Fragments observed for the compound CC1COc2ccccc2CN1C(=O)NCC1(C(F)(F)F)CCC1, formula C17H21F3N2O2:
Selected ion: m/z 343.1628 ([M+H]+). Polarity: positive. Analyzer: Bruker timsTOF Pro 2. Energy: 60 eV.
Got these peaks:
abundant [> 30 %]:
107.0493 [C7H7O+] / 77.0385 [C6H5+] / 97.0449 [C6H6F+]
less abundant [5–30 %]:
91.0545 [C7H7+] / 79.0545 [C6H7+] / 95.0490 [C6H7O+] / 119.0859 [C9H11+] / 209.0897 [C8H12F3N2O+] / 135.0809 [C9H11O+] / 113.0709 [C5H9N2O+] / 237.1218 [C10H16F3N2O+] / 95.0290 [C6H4F+] / 117.0512 [C6H7F2+] / 101.0708 [C4H9N2O+]
CCS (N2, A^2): 170.4
